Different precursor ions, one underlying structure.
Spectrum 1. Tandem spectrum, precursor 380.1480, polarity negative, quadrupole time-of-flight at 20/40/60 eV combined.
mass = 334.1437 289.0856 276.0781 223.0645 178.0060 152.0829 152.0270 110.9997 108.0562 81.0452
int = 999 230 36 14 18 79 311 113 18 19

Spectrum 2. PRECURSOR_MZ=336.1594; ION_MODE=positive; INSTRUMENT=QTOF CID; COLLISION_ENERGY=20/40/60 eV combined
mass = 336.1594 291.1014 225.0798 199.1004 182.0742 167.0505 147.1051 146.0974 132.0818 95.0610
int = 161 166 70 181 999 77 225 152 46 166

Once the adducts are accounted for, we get 335.1498 from 380.1480 as [M+HCOO]-, 335.1521 from 336.1594 as [M+H]+.
Question: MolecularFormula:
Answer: C16H22ClN5O
Question: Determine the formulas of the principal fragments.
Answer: from the [M+HCOO]- precursor, 334.1437 C16H21ClN5O-; 289.0856 C14H14ClN4O-; 152.0829 C7H10N3O-; 152.0270 C8H7ClN-; 110.9997 C6H4Cl-
Question: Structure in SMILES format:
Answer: CN(C)CC(NC(=O)NCc1ccnn1C)c1ccc(Cl)cc1
